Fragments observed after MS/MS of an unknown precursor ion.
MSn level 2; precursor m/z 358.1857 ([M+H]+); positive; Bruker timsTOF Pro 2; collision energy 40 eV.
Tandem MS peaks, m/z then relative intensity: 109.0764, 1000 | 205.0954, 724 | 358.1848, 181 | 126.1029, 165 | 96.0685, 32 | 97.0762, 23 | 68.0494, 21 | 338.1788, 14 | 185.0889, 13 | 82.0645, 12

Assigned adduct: [M+H]+. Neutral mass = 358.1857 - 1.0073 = 357.1784 Da.
How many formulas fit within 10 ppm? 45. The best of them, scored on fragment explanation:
C16H22F3N5O +2.2 ppm, 100%
C14H27F3N3O2P -2.4 ppm, 100%
C14H27N7S2 +4.2 ppm, 99%
C15H24FN5O4 -7.9 ppm, 100%
Candidates C16H22F3N5O and C15H24FN5O4 explain the spectrum equally; C16H22F3N5O is correct (+2.2 ppm, RDBE 7).
Which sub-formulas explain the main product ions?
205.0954 C9H12F3N2+, loss of C7H11N3O
126.1029 C6H12N3+, loss of C10H11F3N2O
109.0764 C6H9N2+, loss of C10H14F3N3O
Portions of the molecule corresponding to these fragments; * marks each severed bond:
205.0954 *C(C)c1c(C)nn(CC(F)(F)F)c1C
126.1029 *NCCc1cncn1C
109.0764 *CCc1cncn1C
Hence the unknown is Cc1nn(CC(F)(F)F)c(C)c1C(C)C(=O)NCCc1cncn1C, corresponding to C16H22F3N5O.
